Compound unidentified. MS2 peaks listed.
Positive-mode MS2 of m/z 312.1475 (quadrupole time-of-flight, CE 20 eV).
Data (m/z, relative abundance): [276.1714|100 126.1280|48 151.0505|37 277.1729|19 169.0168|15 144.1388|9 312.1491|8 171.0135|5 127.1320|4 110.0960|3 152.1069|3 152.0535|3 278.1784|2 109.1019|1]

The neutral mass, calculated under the [M+H]+ assumption, is 312.1475 - 1.0073 = 311.1402 Da.
formula_candidates=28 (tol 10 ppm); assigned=C15H22ClN3O2; error=+0.5 ppm; rdbe=6
Proposed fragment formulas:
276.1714 C15H22N3O2+, loss of hydrogen chloride (ClH)
169.0168 C7H6ClN2O+, loss of C8H17NO
144.1388 C8H18NO+, loss of C7H5ClN2O
126.1280 C8H16N+, loss of C7H7ClN2O2
110.0960 C7H12N+, loss of C8H11ClN2O2
These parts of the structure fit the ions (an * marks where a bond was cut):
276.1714 *c1cncc(NC(=O)N2CCCC(CCO)CC2)c1C
169.0168 *C(=O)Nc1cncc(Cl)c1C
144.1388 *N1CCCC(CCO)CC1
126.1280 *CCC1CCCN(*)CC1
Taken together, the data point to Cc1c(Cl)cncc1NC(=O)N1CCCC(CCO)CC1 (C15H22ClN3O2).
